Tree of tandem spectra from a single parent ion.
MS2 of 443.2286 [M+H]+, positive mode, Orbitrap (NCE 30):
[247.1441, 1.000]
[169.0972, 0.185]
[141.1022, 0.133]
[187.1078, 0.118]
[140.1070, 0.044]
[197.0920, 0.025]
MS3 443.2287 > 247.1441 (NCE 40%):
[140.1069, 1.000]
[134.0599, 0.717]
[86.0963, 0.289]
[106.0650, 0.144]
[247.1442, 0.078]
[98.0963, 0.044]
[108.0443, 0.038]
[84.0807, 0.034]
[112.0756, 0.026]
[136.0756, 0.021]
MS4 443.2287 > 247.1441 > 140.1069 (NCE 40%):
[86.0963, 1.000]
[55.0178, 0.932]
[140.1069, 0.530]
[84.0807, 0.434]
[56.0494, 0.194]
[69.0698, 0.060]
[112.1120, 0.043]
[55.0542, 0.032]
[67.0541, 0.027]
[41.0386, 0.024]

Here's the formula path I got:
C23H31N4O5+ -(C9H12N2O3)-> C14H19N2O2+ -(C6H5NO)-> C8H14NO+
Q: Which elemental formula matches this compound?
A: C23H30N4O5
Q: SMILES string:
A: CCC1(CC)NC(=O)N(CC(=O)N2CC(C(=O)N3CCCCC3)Oc3ccccc32)C1=O
